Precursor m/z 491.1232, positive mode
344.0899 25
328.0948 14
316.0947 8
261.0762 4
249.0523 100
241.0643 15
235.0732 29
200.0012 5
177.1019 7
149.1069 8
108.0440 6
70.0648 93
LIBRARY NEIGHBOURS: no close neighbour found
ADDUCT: [M+H]+
CANDIDATE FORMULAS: C18H22F3N6O3PS (-0.9 ppm), C19H20Cl2N10O2 (+2.3 ppm), C24H21F3N2O4S (-3.0 ppm); 240 CHNOPSFCl formulas within 5 ppm
FORMULA: C24H21F3N2O4S
SMILES: O=C(Cn1cc(S(=O)(=O)N2CCCC2)ccc1=O)c1ccc(-c2cccc(C(F)(F)F)c2)cc1
NAME: TBOPP
INSTRUMENT: Orbitrap ID-X
COLLISION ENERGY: 45% (normalized)
